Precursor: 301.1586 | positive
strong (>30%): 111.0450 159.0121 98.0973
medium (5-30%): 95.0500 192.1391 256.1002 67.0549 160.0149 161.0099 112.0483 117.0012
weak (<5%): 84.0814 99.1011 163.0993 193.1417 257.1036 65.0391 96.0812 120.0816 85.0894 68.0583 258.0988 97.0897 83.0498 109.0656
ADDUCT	[M+H]+
NEUTRAL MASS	300.1508
CANDIDATE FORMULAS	C14H22ClFN4 (-1.3 ppm), C14H24N2O3S (+1.9 ppm), C13H26ClFO4 (+3.2 ppm); 28 CHNOPSFCl formulas within 10 ppm
FORMULA	C14H24N2O3S
FRAGMENTS	256.1002 C12H18NO3S+, 159.0121 C6H7O3S+, 117.0012 C4H5O2S+, 98.0973 C6H12N+, 95.0500 C6H7O+, 84.0814 C5H10N+, 67.0549 C5H7+
DIAGNOSTIC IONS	84.0814 = tetrahydropyridinium (piperidine type)
SMILES	CCNCC1CCN(S(=O)(=O)c2cc(C)oc2C)CC1
INSTRUMENT	Bruker timsTOF Pro 2
COLLISION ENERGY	40 eV
CCS	168.2
